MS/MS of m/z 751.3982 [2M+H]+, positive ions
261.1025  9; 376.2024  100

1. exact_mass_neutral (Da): 375.1947
2. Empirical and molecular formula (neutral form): C23H25N3O2
3. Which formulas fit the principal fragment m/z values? 376.2024 C23H26N3O2+, 261.1025 C17H13N2O+
4. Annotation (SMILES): O=C(c1cccc(NCc2cnc3ccccc3c2)c1)N1CCC(CO)CC1
5. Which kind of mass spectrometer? Bruker timsTOF Pro 2
6. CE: 40 eV
7. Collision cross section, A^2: 262.8
